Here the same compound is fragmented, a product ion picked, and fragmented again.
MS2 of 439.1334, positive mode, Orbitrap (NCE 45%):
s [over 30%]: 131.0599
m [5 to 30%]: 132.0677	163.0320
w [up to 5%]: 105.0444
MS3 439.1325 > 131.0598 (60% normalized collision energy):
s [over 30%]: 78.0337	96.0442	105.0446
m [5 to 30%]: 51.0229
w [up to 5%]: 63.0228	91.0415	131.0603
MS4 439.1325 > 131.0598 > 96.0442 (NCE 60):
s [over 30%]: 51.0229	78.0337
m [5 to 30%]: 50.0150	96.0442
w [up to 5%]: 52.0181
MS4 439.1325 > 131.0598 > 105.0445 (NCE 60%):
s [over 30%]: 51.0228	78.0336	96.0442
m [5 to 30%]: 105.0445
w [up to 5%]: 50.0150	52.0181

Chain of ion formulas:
C24H19N6OS+ -(C16H12N4OS)-> C8H7N2+ -(C2H2)-> C6H5N2+
What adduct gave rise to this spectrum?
[M+H]+
What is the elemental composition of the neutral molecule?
C24H18N6OS
Compound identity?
3-[({IMIDAZO[1,2-A]PYRIDIN-2-YL}METHYL)SULFANYL]-5-(4-METHOXYPHENYL)-[1,2,4]TRIAZOLO[4,3-C]QUINAZOLINE
2D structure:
COc1ccc(-c2nc3ccccc3c3nnc(SCc4cn5ccccc5n4)n23)cc1
